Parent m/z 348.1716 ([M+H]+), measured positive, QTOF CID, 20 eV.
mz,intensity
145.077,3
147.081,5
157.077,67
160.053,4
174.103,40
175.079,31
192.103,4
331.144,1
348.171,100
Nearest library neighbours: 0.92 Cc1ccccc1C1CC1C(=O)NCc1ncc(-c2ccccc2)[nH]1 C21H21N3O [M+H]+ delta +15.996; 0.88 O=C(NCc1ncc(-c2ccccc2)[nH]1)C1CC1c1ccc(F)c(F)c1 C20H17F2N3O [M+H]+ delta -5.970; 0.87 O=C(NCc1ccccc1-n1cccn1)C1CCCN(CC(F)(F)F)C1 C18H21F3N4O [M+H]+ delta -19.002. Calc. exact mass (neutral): 347.1634. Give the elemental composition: C21H21N3O2. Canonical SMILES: COc1ccccc1C1CC1C(=O)NCc1ncc(-c2ccccc2)[nH]1.
